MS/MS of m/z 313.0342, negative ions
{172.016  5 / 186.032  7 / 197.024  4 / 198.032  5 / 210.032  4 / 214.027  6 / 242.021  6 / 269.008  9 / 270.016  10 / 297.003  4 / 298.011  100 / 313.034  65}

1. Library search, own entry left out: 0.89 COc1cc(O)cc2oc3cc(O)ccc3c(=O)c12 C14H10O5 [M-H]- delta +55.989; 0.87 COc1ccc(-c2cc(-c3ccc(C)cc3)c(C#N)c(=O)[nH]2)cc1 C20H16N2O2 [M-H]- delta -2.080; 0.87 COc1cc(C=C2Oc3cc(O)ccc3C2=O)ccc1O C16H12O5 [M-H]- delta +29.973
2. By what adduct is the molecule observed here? [M-H]-
3. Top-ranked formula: C16H10O7
4. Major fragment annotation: 298.011 C15H6O7-; 297.003 C15H5O7-; 270.016 C14H6O6-; 269.008 C14H5O6-
5. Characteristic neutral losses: CH3 (a methyl radical) to 298.011
6. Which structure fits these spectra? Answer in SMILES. COc1cc(O)c2c(c1)oc(=O)c1c3cc(O)c(O)cc3oc21
7. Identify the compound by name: Wedelolactone
8. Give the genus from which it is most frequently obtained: Eclipta
9. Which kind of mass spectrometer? Orbitrap ID-X, MSn scans merged into one pseudo-MS2
10. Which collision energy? merged NCE 20/30/40/60
